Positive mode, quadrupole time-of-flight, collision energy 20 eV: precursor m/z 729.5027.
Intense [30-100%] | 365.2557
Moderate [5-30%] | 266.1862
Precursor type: [2M+H]+. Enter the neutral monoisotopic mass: 364.2474. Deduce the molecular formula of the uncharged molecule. C19H32N4O3. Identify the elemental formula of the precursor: C38H65N8O6+. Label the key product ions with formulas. 365.2557 C19H33N4O3+; 266.1862 C14H24N3O2+. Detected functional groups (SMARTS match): lactam; methoxy; secondary amine; pyrazole. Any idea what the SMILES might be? COCCn1cc(C2C(CNC3CCOC3)CC(=O)N2C(C)(C)C)cn1. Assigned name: (4S,5R)-1-tert-butyl-5-[1-(2-methoxyethyl)-1H-pyrazol-4-yl]-4-{[(oxolan-3-yl)amino]methyl}pyrrolidin-2-one.
